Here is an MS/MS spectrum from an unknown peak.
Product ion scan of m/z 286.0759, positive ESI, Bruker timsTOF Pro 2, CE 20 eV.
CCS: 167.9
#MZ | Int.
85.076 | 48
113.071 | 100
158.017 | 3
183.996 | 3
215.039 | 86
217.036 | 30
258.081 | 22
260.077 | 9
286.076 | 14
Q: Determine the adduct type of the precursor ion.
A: [M+H]+
Q: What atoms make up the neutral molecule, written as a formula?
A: C12H13ClFN3O2
Q: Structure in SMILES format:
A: CN1CC(C(=O)Nc2ccc(F)c(Cl)c2)NCC1=O
Q: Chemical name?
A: N-(3-chloro-4-fluorophenyl)-4-methyl-5-oxopiperazine-2-carboxamide
